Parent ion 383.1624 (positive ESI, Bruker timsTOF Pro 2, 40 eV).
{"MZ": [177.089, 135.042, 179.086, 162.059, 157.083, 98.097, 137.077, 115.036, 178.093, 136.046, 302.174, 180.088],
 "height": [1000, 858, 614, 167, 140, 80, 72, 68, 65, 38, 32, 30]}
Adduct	[M+H]+
Neutral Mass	382.1538
Precursor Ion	C16H26F3N2O3S+
Fragments	177.089 C9H12F3+; 162.059 C6H12NO2S+; 135.042 C6H6F3+
Formula	C16H25F3N2O3S
Rdbe	4
Groups	amide; sulfonamide; piperidine; trifluoromethyl
Smiles	NS(=O)(=O)CC1CCCN(C(=O)C2C3CCC(CC3)C2C(F)(F)F)C1
